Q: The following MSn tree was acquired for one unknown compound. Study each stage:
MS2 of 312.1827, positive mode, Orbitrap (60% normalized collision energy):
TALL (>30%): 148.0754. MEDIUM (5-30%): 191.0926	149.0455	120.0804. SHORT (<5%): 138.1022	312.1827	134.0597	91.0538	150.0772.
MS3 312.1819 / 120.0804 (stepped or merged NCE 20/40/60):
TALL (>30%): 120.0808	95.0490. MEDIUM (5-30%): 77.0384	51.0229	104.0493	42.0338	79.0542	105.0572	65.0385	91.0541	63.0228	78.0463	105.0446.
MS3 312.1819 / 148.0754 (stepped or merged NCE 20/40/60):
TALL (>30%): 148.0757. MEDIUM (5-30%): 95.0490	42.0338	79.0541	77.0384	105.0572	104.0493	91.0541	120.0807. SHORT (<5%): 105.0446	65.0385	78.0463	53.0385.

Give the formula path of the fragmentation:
C17H22N5O+, minus C9H12N4O gives C8H10N+
C17H22N5O+, minus C8H12N4 gives C9H10NO+
Which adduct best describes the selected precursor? [M+H]+. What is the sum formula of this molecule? C17H21N5O. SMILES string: CN(C)c1ccc(C(=O)Nc2cnc(N3CCCC3)nc2)cc1. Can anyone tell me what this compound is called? 4-(DIMETHYLAMINO)-N-[2-(PYRROLIDIN-1-YL)PYRIMIDIN-5-YL]BENZAMIDE.
